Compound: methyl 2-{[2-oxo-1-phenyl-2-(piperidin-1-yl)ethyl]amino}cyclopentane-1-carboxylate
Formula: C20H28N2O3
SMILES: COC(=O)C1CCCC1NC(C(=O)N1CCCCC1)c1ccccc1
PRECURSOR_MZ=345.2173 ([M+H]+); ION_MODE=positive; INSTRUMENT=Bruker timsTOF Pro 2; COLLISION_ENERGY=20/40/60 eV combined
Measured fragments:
strong (>30%): 232.1337 [C14H18NO2+] 345.2180 [C20H29N2O3+] 132.0447 [C8H6NO+] 174.1281 [C12H16N+] 104.0498 [C7H6N+]
medium (5-30%): 200.1072 [C13H14NO+] 91.0544 [C7H7+] 106.0654 [C7H8N+] 79.0544 [C6H7+] 105.0392 172.1121 [C12H14N+] 77.0388 [C6H5+] 95.0494 [C6H7O+] 97.0649 [C6H9O+] 86.0967 [C5H12N+]
weak (<5%): 67.0543 [C5H7+]
Collision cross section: 183.5
